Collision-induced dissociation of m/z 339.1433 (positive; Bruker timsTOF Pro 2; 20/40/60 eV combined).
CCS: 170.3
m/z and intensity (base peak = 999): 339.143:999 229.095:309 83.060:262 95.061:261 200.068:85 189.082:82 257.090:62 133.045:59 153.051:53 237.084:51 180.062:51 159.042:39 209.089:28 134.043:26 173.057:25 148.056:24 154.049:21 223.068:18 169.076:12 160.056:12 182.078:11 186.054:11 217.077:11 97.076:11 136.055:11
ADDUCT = [M+H]+
NEUTRAL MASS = 338.1354
CANDIDATE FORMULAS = C18H21ClF2N2 (-0.3 ppm), C16H17F3N4O (+1.7 ppm), C12H24FN4O2PS (+5.5 ppm), C21H22O2S (+5.8 ppm), C13H21F3N4OS (-8.3 ppm); 56 CHNOPSFCl formulas within 10 ppm
FORMULA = C16H17F3N4O
PRECURSOR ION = C16H18F3N4O+
FRAGMENTS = 257.090 C12H12F3N2O+, 237.084 C12H11F2N2O+, 229.095 C11H12F3N2+, 200.068 C10H9F3N+, 180.062 C10H8F2N+, 159.042 C8H6F3+, 95.061 C5H7N2+, 83.060 C4H7N2+
SMILES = Cn1cncc1CN1CCNC(=O)C1c1ccccc1C(F)(F)F
NAME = 4-[(1-methyl-1H-imidazol-5-yl)methyl]-3-[2-(trifluoromethyl)phenyl]piperazin-2-one
